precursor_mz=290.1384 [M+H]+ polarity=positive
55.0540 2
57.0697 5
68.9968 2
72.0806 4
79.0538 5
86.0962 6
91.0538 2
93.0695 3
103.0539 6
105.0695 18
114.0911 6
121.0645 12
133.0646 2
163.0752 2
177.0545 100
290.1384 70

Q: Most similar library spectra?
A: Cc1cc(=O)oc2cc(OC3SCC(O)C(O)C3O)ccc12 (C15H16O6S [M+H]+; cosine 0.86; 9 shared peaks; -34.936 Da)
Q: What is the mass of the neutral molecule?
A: 289.1314
Q: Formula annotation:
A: C16H19NO4
Q: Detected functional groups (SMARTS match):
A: amide; benzene ring
Q: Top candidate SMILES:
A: Cc1cc(=O)oc2cc(OCC(=O)NCC(C)C)ccc12
Q: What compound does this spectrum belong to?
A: N-isobutyl-2-((4-methyl-2-oxo-2H-chromen-7-yl)oxy)acetamide
Q: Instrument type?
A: Orbitrap ID-X
Q: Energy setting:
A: stepped or merged NCE 20/30/60
